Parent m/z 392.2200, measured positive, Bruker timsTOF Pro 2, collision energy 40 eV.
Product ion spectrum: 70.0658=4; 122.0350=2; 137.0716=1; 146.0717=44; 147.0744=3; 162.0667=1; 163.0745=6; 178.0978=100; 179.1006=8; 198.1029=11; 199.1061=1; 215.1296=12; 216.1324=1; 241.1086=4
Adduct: [M+H]+
Formula: C21H25N7O
Smiles: CC(C)(C)c1ncc(NC(=O)N2CCCC2c2nc(-c3ccccc3)n[nH]2)cn1
Name: N-(2-tert-butylpyrimidin-5-yl)-2-(3-phenyl-1H-1,2,4-triazol-5-yl)pyrrolidine-1-carboxamide
